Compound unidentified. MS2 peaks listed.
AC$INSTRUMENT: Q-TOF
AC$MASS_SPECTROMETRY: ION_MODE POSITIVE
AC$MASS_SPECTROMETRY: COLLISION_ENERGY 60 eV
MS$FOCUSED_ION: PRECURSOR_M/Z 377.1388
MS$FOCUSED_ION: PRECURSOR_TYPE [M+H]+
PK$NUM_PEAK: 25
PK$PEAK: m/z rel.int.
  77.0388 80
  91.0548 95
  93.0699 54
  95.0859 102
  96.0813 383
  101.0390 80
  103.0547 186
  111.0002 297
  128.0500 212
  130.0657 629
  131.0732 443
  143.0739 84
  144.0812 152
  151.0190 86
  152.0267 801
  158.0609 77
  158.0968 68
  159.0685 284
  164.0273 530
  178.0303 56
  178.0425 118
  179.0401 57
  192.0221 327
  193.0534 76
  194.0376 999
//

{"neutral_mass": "376.1302", "precursor_ion": "C18H22ClN4O3+", "formula": "C18H21ClN4O3", "rdbe": "10", "smiles": "Cc1c(C(=O)N2CCCC(CCC(=O)O)C2)nnn1-c1ccccc1Cl", "name": "3-{1-[1-(2-chlorophenyl)-5-methyl-1H-1,2,3-triazole-4-carbonyl]piperidin-3-yl}propanoic acid"}
